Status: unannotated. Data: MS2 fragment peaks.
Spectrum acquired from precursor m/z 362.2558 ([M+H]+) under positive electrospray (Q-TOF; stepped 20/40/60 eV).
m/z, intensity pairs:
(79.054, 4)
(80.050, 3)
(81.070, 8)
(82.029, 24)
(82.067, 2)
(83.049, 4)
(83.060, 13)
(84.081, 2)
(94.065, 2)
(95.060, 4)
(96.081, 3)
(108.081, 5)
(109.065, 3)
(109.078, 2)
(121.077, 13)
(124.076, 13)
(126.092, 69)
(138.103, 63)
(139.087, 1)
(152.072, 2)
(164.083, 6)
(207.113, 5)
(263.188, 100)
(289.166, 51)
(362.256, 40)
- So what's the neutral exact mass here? 361.2478
- Precursor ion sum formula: C19H32N5O2+
- What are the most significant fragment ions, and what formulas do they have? 263.188 C14H23N4O+, 138.103 C7H12N3+, 126.092 C7H12NO+
- State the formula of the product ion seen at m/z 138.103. C7H12N3+
- m/z 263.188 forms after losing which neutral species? C5H9NO
- Formula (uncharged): C19H31N5O2
- Note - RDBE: 7
- Groups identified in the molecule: amide, urea, piperidine, pyrazole
- Identify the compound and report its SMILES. Cc1cnn(C2CN(C(=O)CC3CCCN(C(=O)NCC(C)C)C3)C2)c1
